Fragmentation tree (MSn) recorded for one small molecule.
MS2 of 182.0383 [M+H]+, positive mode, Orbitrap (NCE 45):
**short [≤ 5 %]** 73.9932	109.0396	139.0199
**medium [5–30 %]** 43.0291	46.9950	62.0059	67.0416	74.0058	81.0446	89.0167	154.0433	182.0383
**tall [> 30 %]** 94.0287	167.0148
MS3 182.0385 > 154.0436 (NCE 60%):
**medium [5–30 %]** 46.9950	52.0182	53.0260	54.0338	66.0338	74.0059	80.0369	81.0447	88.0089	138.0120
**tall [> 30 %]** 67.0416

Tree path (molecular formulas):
C7H8N3OS+ -(CO)-> C6H8N3S+
formula: C7H7N3OS
smiles: CSc1n[nH]c(-c2ccco2)n1
